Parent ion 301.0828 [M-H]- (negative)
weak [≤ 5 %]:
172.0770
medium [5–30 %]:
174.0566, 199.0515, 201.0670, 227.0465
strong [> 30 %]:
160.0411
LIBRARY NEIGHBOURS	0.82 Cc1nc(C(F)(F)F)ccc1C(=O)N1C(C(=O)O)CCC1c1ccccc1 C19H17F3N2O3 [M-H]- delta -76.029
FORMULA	C15H14N2O5
FRAGMENTS	227.0465 C12H7N2O3-; 201.0670 C11H9N2O2-; 199.0515 C11H7N2O2-; 174.0566 C10H8NO2-; 160.0411 C9H6NO2-
GROUPS	carboxylic acid; amide; imide; benzene ring; pyrrolidine
SMILES	C1CCC(C(=O)O)N1C(=O)c1ccc2c(c1)C(=O)N(C)C2=O
INSTRUMENT	Bruker timsTOF Pro 2
COLLISION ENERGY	40 eV
CCS	172.9
